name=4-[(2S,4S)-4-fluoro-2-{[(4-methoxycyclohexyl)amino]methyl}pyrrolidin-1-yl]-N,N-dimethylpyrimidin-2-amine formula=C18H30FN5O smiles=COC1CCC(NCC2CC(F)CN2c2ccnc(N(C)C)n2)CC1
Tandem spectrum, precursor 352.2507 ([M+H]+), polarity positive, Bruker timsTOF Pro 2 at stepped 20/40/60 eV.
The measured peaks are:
strong (>30%): 223.1363 352.2517
medium (5-30%): 122.0719 203.1297
weak (<5%): 81.0709 95.0612 177.1139 180.0937 240.1631
Collision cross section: 180.3
